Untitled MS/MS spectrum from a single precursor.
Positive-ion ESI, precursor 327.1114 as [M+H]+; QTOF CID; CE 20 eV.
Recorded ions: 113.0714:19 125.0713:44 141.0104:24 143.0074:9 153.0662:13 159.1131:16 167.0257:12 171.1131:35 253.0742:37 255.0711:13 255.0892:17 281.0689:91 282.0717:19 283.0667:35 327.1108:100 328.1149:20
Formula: C15H19ClN2O4
Rdbe: 7
Smiles: Clc1ccc(OCC(=O)N2CCN(C(=O)OCC)CC2)cc1
